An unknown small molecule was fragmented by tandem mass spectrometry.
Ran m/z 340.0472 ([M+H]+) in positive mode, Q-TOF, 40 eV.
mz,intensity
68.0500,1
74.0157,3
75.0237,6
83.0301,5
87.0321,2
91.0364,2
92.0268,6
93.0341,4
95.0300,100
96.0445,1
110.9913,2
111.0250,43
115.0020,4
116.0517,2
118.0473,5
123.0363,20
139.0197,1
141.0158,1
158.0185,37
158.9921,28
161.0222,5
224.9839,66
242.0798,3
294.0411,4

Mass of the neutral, [M+H]+ basis: 340.0472 - 1.0073 = 339.0399 Da
Taking C12H12F3NO5S from the 102 candidates at 10 ppm (+3.2 ppm error, RDBE 6).
Reading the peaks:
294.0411 C11H11F3NO3S+, loss of formic acid (or H2O + CO) (CH2O2)
224.9839 C7H4F3O3S+, loss of C5H9NO2
123.0363 C3H9NO2S+, loss of C9H4F3O3
Annotated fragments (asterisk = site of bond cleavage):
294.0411 *C1CCN(S(=O)(=O)c2ccccc2OC(F)(F)F)C1
224.9839 *S(=O)(=O)c1ccccc1OC(F)(F)F
Note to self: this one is O=C(O)C1CCN(S(=O)(=O)c2ccccc2OC(F)(F)F)C1, C12H12F3NO5S.
